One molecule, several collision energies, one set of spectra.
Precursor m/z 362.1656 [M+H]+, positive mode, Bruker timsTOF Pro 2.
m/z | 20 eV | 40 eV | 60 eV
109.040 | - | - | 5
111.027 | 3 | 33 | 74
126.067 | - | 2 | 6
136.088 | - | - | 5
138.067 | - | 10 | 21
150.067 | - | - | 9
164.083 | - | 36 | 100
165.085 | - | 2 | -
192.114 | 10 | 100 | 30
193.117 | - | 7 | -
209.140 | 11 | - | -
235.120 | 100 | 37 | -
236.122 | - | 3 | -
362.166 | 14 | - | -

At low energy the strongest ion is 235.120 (C11H15N4O2+), but at high energy 164.083 (C8H10N3O+) outgrows it.
- Assign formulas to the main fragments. 235.120 C11H15N4O2+, 209.140 C10H17N4O+, 192.114 C10H14N3O+, 164.083 C8H10N3O+, 138.067 C6H8N3O+, 111.027 C6H7S+
- Neutral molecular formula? C17H23N5O2S
- Structure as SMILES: Cc1cscc1CNC(=O)NC1CCCN(c2nccn(C)c2=O)C1
